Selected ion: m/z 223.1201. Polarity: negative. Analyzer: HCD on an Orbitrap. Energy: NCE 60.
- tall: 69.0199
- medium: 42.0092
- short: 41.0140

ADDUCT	[M-H]-
CANDIDATE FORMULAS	C10H16N4O2 (+0.2 ppm), C5H17ClN8 (+4.0 ppm), C7H17FN4O3 (-4.9 ppm)
FORMULA	C10H16N4O2
CLASS	Organoheterocyclic compounds > Azoles > Tetrazoles
SMILES	O=C(O)CC1(Cn2cnnn2)CCCCC1
